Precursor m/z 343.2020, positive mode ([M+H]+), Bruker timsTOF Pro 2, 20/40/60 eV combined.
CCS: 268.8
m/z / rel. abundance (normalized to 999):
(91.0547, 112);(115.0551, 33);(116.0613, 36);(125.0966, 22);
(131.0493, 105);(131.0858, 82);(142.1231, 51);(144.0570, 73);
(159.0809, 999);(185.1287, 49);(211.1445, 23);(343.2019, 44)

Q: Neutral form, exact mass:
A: 342.1943
Q: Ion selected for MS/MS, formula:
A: C20H27N2O3+
Q: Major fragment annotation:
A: 159.0809 C11H11O+; 131.0493 C9H7O+; 91.0547 C7H7+
Q: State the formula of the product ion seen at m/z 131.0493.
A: C9H7O+
Q: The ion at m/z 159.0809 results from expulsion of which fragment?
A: C9H16N2O2
Q: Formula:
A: C20H26N2O3
Q: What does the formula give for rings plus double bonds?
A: 9
Q: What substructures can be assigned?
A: urea; benzene ring; furan
Q: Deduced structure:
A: Cc1c(C(C)NC(=O)NC2CCCC3OCCC23)oc2ccccc12
